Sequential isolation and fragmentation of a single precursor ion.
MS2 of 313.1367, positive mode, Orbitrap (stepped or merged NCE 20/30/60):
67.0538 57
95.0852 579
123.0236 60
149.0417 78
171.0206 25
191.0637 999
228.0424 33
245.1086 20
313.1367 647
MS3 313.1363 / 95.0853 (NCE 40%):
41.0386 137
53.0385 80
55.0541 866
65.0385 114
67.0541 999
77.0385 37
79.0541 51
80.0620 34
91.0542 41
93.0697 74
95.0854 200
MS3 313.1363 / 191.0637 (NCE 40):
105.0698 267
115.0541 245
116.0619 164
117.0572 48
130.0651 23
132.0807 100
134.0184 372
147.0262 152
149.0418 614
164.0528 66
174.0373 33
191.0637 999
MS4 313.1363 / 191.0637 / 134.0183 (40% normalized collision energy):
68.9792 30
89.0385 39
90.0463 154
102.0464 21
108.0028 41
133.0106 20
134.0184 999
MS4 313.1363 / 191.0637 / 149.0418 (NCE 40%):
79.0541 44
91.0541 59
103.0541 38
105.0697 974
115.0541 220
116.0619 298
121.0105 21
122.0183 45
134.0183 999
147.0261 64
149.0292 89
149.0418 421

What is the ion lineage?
C18H21N2OS+, minus C11H10N2OS gives C7H11+
C18H21N2OS+, minus C8H10O gives C10H11N2S+, minus CH2N2 gives C9H9S+
Q: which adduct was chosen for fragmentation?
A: [M+H]+
Q: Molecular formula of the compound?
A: C18H20N2OS
Q: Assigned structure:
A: Cc1sc(NC(=O)C2CC3CCC2C3)nc1-c1ccccc1
Q: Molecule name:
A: N-(5-methyl-4-phenyl-1,3-thiazol-2-yl)bicyclo[2.2.1]heptane-2-carboxamide
